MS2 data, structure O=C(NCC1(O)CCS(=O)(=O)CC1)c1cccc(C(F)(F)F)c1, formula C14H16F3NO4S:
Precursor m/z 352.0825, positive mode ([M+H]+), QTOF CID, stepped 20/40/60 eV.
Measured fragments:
s (over 30%) | 145.0269 / 173.0221 / 334.0723
m (5 to 30%) | 352.0833
w (up to 5%) | 190.0478
